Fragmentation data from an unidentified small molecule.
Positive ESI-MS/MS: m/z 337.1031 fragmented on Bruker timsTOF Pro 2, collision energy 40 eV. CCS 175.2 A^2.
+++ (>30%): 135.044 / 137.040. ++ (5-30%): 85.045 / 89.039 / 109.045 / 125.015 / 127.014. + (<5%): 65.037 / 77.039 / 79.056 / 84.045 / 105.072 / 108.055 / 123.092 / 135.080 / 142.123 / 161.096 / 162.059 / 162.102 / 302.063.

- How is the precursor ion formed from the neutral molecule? [M+NH4]+
- Can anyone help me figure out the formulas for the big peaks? 135.044 C8H7O2+; 89.039 C7H5+; 85.045 C5H6F+
- What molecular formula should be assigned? C13H15F2NO4S
- Groups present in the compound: carboxylic acid; sulfonamide; benzene ring
- Structure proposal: O=C(O)c1cccc(CNS(=O)(=O)CC2CC(F)(F)C2)c1
